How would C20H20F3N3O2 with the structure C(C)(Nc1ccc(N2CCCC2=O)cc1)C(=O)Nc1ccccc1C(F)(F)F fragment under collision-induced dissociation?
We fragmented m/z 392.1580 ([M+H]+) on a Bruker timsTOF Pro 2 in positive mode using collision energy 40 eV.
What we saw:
| m/z | rel. int. |
|---|---|
| 203.1187 | 999 |
| 176.0949 | 230 |
| 121.0765 | 89 |
CCS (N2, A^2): 196.2
